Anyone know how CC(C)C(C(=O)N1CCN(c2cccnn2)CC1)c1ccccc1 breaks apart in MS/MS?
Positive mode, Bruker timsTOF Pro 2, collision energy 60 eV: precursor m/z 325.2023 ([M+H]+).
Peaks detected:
81.0458 2
83.0618 3
91.0551 100
95.0613 2
96.0562 3
105.0707 7
122.0721 16
136.0876 2
148.0878 7
165.1143 4
